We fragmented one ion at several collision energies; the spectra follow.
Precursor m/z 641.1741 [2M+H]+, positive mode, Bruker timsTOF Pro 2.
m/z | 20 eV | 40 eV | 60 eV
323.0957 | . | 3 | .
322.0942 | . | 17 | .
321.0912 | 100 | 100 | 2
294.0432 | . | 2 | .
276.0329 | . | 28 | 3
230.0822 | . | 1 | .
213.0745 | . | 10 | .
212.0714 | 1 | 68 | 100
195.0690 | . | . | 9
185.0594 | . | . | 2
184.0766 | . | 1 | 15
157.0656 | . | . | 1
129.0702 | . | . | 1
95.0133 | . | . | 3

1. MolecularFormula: C15H16N2O4S
2. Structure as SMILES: CCNS(=O)(=O)c1ccc2c(c1)N(C(=O)c1ccoc1)CC2
